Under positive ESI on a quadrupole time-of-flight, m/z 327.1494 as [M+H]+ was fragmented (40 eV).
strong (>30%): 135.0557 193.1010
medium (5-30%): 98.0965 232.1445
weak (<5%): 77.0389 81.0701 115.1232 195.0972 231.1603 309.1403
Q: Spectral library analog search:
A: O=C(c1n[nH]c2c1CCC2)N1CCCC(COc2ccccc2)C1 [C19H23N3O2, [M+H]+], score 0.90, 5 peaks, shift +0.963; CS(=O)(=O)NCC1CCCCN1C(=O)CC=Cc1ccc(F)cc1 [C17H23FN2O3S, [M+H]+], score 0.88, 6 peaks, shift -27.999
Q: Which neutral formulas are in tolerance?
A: C15H28Cl2O3 (+1.8 ppm), C14H22N4O3S (+2.6 ppm), C11H21ClF2N6O (-3.7 ppm), C13H26O7S (+6.7 ppm), C11H18N8O4 (-9.1 ppm); 43 CHNOPSFCl formulas within 10 ppm
Q: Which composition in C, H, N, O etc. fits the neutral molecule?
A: C14H22N4O3S
Q: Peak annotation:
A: 193.1010 C7H17N2O2S+, 135.0557 C7H7N2O+, 98.0965 C6H12N+
Q: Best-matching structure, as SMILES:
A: CS(=O)(=O)NCC1CCCCN1C(=O)c1n[nH]c2c1CCC2
